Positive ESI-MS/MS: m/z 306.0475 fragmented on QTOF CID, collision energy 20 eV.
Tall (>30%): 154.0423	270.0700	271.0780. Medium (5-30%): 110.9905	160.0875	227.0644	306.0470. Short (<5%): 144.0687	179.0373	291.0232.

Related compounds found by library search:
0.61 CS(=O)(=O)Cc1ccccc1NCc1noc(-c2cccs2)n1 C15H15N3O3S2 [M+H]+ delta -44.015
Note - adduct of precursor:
[M+H]+
Neutral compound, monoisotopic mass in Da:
305.0390
Which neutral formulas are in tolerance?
C19H9ClFN (-1.7 ppm), C14H12ClN3OS (+4.1 ppm), C7H9ClFN9S (+9.2 ppm), C13H11ClF3NO2 (-9.2 ppm); 60 CHNOPSFCl formulas within 10 ppm
Molecular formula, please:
C14H12ClN3OS
Compound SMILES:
Cc1c(Cl)cccc1NCc1noc(-c2cccs2)n1
What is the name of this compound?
3-chloro-2-methyl-N-{[5-(thiophen-2-yl)-1,2,4-oxadiazol-3-yl]methyl}aniline
